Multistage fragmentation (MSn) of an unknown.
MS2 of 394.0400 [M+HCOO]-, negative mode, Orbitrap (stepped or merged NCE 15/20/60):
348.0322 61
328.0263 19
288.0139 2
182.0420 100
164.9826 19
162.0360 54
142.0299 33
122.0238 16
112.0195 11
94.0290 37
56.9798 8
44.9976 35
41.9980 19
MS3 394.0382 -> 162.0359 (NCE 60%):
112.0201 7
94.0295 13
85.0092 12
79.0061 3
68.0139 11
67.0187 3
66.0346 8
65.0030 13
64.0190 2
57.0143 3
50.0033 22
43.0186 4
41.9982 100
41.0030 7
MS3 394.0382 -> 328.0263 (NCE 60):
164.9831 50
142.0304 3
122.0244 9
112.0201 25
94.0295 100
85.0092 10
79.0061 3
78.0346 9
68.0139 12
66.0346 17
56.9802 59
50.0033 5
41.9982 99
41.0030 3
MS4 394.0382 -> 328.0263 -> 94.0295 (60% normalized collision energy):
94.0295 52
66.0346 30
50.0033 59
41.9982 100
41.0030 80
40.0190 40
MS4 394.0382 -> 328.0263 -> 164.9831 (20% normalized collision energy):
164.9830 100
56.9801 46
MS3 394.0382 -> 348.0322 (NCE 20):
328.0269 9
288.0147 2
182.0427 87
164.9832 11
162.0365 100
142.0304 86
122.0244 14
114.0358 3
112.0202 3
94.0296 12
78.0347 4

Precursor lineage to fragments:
C15H15F3NO4S2- -(CH2O2)-> C14H13F3NO2S2-
formula: C14H14F3NO2S2
smiles: O=C(CCC(F)(F)F)NCC(O)c1ccc(-c2ccsc2)s1
